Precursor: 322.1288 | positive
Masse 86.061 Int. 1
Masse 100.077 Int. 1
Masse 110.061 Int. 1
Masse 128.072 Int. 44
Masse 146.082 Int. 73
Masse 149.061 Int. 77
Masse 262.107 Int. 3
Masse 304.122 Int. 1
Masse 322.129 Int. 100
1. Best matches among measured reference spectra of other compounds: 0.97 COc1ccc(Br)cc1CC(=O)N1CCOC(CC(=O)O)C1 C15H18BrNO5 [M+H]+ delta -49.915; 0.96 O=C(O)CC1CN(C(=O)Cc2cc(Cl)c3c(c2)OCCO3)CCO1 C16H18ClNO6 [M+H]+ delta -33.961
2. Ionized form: [M+H]+
3. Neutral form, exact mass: 321.1212
4. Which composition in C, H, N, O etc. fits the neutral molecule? C16H19NO6
5. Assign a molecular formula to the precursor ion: C16H20NO6+
6. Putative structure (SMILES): O=C(O)CC1CN(C(=O)Cc2ccc3c(c2)OCCO3)CCO1
7. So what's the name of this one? 2-{4-[2-(2,3-dihydro-1,4-benzodioxin-6-yl)acetyl]morpholin-2-yl}acetic acid
8. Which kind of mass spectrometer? Bruker timsTOF Pro 2
9. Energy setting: 20 eV
10. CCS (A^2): 177.0
